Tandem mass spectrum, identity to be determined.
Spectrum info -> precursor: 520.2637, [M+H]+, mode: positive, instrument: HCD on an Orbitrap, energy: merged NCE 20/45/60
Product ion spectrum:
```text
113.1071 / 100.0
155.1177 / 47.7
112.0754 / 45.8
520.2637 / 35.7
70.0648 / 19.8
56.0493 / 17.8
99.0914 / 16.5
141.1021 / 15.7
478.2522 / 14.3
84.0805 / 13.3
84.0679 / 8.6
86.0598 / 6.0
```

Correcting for [M+H]+, the parent compound comes out at 520.2637 - 1.0073 = 519.2564 Da.
Of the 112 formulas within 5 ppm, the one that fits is C25H32F3N7O2 (-1.0 ppm, RDBE 12).
Peak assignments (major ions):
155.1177 C8H15N2O+, loss of C17H18F3N5O
141.1021 C7H13N2O+, loss of C18H20F3N5O
113.1071 C6H13N2+, loss of C19H20F3N5O2
112.0754 C6H10NO+, loss of C19H23F3N6O
99.0914 C5H11N2+, loss of C20H22F3N5O2
70.0648 C4H8N+, loss of C21H25F3N6O2
56.0493 C3H6N+, loss of C22H27F3N6O2
Give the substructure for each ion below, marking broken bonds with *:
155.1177 *CCN1CCN(C(C)=O)CC1
141.1021 *CN1CCN(C(C)=O)CC1
113.1071 *CCN1CCN(*)CC1
112.0754 *CCN(CC*)C(C)=O
Note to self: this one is CC(=O)N1CCN(CCOc2ccc(C3CCN(C4=Nn5c(nnc5C(F)(F)F)CC4)CC3)cc2)CC1, C25H32F3N7O2.
Class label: Piperidines / Phenylpiperidines
